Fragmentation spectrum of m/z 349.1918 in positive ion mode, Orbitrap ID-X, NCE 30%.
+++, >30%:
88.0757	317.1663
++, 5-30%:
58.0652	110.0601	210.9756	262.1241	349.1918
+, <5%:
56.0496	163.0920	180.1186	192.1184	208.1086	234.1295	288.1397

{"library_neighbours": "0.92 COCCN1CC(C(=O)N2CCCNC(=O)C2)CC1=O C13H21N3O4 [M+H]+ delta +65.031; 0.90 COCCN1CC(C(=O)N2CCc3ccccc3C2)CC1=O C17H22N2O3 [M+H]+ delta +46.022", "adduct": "[M+H]+", "candidate_formulas": "C17H27F3N2S (-0.5 ppm), C16H29ClF4O (+0.6 ppm), C19H25FN2O3 (-1.1 ppm); 22 CHNOPSFCl formulas within 5 ppm", "formula": "C19H25FN2O3", "fragments": "317.1663 C18H22FN2O2+; 262.1241 C15H17FNO2+; 180.1186 C11H15FN+; 163.0920 C11H12F+; 110.0601 C6H8NO+; 88.0757 C4H10NO+; 58.0652 C3H8N+; 56.0496 C3H6N+", "groups": "amide, lactam, methoxy, benzene ring, pyrrolidine, aryl fluoride", "smiles": "COCCN1CC(C(=O)N2CCCC2Cc2cccc(F)c2)CC1=O"}
